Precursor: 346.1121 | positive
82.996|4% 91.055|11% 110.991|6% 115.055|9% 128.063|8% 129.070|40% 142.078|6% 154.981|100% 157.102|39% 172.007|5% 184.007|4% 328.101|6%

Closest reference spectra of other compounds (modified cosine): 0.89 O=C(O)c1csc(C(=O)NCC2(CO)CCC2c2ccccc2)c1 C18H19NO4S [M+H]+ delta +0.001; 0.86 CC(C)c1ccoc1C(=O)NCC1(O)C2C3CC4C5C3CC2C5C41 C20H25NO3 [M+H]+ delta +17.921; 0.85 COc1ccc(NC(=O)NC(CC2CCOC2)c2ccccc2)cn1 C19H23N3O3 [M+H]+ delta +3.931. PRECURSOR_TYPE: [M+H]+. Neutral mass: 345.1035. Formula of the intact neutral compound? C18H19NO4S. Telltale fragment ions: 91.055 = benzyl/tropylium. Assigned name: rac-4-({[(1R,2R)-1-(hydroxymethyl)-2-phenylcyclobutyl]methyl}carbamoyl)thiophene-2-carboxylic acid. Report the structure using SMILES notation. O=C(NCC1(CO)CCC1c1ccccc1)c1csc(C(=O)O)c1. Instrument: Bruker timsTOF Pro 2. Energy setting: stepped 20/40/60 eV. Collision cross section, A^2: 183.8.
